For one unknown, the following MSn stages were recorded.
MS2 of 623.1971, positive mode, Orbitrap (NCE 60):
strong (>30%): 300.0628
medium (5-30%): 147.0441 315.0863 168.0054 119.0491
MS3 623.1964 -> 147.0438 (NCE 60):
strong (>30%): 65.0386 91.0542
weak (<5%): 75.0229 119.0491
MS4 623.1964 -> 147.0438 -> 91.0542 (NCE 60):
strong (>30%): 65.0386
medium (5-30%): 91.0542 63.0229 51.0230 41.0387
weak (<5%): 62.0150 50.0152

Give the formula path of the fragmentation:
C29H35O15+ -(C20H28O13)-> C9H7O2+ -(C2O2)-> C7H7+
Which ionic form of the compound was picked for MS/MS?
[M+H]+
Which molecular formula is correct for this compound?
C29H34O15
Which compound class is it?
Phenylpropanoids and polyketides > Flavonoids > Flavonoid glycosides
Structure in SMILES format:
COc1ccc(-c2cc(=O)c3c(O)c(OC)c(OC4OC(CO)C(O)C(O)C4OC4OC(C)C(O)C(O)C4O)cc3o2)cc1
